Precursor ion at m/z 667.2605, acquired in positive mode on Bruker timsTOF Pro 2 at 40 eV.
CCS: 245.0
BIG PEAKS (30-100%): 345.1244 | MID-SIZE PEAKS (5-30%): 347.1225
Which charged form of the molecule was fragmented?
[2M+Na]+
Proposed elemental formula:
C16H22N2O3S
Fragment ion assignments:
345.1244 C16H22N2NaO3S+
